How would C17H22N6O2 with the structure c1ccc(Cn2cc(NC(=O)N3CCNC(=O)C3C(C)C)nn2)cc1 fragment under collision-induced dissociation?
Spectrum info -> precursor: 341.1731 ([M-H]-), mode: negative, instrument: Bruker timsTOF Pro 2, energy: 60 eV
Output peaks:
**high** 82.017
**mid** 112.076, 116.050, 141.103
**low** 111.092, 139.085
Ion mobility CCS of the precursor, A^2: 192.7
